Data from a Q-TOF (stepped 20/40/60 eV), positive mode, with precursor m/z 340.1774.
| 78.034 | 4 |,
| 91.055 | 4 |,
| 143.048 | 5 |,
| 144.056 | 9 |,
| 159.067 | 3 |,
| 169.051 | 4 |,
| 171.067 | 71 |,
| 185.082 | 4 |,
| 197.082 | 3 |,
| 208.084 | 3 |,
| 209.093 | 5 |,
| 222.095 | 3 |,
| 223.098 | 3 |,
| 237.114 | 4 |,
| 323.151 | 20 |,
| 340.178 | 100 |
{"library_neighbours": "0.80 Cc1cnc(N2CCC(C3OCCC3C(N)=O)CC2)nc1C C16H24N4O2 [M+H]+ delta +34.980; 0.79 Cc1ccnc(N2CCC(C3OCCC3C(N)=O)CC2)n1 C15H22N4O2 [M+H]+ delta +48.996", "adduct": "[M+H]+", "formula": "C18H21N5O2", "precursor_ion": "C18H22N5O2+", "smiles": "N#Cc1c(N2CCC(C3OCCC3C(N)=O)CC2)nc2ccccn12"}
